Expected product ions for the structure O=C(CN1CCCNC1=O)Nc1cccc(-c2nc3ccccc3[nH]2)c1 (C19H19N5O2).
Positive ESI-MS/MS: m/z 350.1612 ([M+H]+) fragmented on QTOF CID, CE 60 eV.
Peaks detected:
Minor, <5%: 236.0826 [C14H10N3O+], 209.0953, 181.0768. Moderate, 5-30%: 92.0501 [C6H6N+], 193.0770 [C13H9N2+], 182.0849, 222.1031 [C14H12N3+]. Major, >30%: 210.1035 [C13H12N3+], 113.0717 [C5H9N2O+].
